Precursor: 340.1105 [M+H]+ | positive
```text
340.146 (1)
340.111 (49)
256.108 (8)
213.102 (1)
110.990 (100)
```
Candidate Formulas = C17H19ClFNO3 (-1.6 ppm), C19H18NO3P (+2.3 ppm), C18H17N3O2S (-2.7 ppm), C11H19F5NO3P (+2.8 ppm), C15H19Cl2N5 (+4.3 ppm); 39 CHNOPSFCl formulas within 5 ppm
Formula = C18H17N3O2S
Precursor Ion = C18H18N3O2S+
Fragments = 256.108 C14H14N3O2+, 110.990 C5H3OS+
Smiles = Cc1noc(C2CN(C(=O)c3cccs3)CC2c2ccccc2)n1
Instrument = Orbitrap ID-X
Collision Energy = 20% (normalized)
